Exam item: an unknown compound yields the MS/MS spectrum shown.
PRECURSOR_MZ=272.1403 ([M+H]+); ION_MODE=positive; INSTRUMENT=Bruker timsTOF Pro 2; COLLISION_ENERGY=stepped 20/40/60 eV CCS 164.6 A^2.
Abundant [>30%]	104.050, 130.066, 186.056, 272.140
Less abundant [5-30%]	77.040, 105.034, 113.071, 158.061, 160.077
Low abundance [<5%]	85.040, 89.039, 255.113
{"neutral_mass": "271.1321", "precursor_ion": "C15H18N3O2+", "fragments": "186.056 C11H8NO2+; 160.077 C10H10NO+; 158.061 C10H8NO+; 130.066 C9H8N+; 113.071 C5H9N2O+; 85.040 C3H5N2O+; 77.040 C6H5+", "diagnostic_ions": "77.040 = phenyl", "formula": "C15H17N3O2", "rdbe": "9", "groups": "amide; primary amine; benzene ring; pyrrolidine", "smiles": "Cc1nc(-c2ccccc2)oc1C(=O)N1CCC(N)C1"}
